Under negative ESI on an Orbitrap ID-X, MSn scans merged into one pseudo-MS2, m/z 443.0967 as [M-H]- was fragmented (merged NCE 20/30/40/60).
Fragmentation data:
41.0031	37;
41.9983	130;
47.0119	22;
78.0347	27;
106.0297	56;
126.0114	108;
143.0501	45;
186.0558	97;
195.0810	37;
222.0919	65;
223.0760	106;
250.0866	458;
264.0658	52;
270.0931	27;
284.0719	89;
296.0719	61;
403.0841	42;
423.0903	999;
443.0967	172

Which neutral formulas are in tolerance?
C23H19ClF2N2O3 (-2.8 ppm), C22H11F3N8 (-4.3 ppm), C11H25Cl2F2N6O4P (+4.4 ppm); 172 CHNOPSFCl formulas within 5 ppm
Empirical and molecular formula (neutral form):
C23H19ClF2N2O3
Annotate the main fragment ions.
423.0903 C23H17ClFN2O3-; 264.0658 C16H10NO3-; 250.0866 C16H12NO2-; 223.0760 C15H11O2-; 222.0919 C15H12NO-; 186.0558 C11H8NO2-; 126.0114 C6H5ClN-; 41.9983 CNO-
Do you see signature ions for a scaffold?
41.9983 = cyanate
Q: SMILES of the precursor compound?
O=C(Nc1ccc(Cl)cc1)C1CN(C(=O)c2cccc(-c3ccco3)c2)CC(F)(F)C1
